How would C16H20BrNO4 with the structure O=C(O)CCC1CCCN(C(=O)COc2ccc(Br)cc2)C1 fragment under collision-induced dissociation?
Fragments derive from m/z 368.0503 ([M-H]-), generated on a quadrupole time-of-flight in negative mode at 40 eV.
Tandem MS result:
strong (>30%): 156.102 [C8H14NO2-] 170.946 [C6H4BrO-]
medium (5-30%): 78.918 [Br-]
weak (<5%): 210.940 [C8H4BrO2-] 266.054 [C13H17BrN-]
